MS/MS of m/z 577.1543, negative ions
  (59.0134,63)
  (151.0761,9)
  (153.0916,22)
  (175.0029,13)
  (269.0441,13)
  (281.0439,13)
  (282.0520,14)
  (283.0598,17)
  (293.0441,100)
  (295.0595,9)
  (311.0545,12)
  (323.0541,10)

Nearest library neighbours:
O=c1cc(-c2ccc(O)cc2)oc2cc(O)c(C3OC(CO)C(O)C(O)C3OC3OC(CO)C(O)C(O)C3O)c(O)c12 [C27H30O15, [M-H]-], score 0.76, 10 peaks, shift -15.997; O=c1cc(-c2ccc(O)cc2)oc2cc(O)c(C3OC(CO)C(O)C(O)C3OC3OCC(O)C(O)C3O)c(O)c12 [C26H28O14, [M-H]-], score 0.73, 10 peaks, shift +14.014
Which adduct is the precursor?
[M-H]-
Give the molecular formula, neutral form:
C27H30O14
Substructure-indicative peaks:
59.0134 = acetate or sugar cross-ring ion
What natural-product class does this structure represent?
Shikimates and Phenylpropanoids; Flavonoids
In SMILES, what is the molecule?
CC1OC(OC2C(c3c(O)cc4oc(-c5ccc(O)cc5)cc(=O)c4c3O)OC(CO)C(O)C2O)C(O)C(O)C1O
Identify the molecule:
isovitexin 2''-O-rhamnoside
From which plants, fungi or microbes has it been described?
Tripterospermum japonicum, Tripterospermum chinense, Crataegus pinnatifida, Crataegus monogyna
Instrument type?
Orbitrap ID-X
CE:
NCE 60
